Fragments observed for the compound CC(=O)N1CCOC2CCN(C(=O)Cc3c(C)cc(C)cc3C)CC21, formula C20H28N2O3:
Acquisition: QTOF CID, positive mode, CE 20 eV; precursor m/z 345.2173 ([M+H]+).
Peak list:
133.102 : 148 [C10H13+]
185.129 : 1000 [C9H17N2O2+]
303.207 : 81 [C18H27N2O2+]
345.218 : 831 [C20H29N2O3+]
